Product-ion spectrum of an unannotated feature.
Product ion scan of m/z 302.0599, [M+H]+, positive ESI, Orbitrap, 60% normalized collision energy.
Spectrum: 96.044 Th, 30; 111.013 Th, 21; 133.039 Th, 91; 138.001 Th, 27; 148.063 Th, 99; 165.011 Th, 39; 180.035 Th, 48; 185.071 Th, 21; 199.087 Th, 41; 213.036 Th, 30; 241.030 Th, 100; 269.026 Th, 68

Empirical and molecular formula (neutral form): C14H11N3O3S
Structure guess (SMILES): COc1ccc2nc(Sc3ncccc3C(=O)O)[nH]c2c1
